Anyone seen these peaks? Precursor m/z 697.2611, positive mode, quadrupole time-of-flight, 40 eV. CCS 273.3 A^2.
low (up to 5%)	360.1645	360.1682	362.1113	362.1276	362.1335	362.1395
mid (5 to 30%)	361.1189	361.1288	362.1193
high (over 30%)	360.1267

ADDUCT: [2M+Na]+
FORMULA: C18H19N5S
